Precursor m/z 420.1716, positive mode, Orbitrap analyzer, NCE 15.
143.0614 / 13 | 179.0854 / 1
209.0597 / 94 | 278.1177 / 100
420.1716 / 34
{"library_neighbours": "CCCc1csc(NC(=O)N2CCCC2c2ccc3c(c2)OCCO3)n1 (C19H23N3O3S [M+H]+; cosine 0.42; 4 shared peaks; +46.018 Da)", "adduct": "[M+H]+", "formula": "C24H22FN3O3", "fragments": "278.1177 C18H16NO2+; 209.0597 C14H9O2+; 143.0614 C6H8FN2O+", "groups": "amide, ketone, benzene ring, pyrrolidine, pyrimidine, aryl fluoride", "smiles": "CCc1ncnc(OC2CCN(C(=O)c3ccccc3C(=O)c3ccccc3)C2)c1F"}
